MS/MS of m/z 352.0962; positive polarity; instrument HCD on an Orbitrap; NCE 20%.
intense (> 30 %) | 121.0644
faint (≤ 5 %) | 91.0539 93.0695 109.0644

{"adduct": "[M+H]+", "neutral_mass": "351.0889", "formula": "C15H17N3O5S", "smiles": "N(Cc1ccccc1OC)(C1CC1)S(=O)(=O)c1[nH]ncc1C(=O)O"}
